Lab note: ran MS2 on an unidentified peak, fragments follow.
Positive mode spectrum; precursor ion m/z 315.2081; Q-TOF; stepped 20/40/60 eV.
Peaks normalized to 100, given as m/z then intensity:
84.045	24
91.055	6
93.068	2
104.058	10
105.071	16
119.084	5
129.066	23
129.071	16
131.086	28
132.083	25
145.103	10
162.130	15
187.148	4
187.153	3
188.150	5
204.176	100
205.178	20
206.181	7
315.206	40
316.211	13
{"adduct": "[M+H]+", "formula": "C19H26N2O2", "smiles": "C(C)(C)Cc1ccc(C(NC(=O)C2CCC(=O)N2)C2CC2)cc1"}
